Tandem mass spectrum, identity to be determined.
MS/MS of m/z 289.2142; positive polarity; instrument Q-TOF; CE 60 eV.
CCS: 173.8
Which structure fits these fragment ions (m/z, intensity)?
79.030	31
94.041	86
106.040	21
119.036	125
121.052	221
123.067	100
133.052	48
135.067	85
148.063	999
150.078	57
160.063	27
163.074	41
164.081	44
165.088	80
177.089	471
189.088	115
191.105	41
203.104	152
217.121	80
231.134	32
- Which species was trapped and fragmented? [M+H]+
- Formula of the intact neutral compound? C15H24N6
- Annotation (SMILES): Cn1ncc2c(N)nc(N3CCCC(C(C)(C)C)C3)nc21
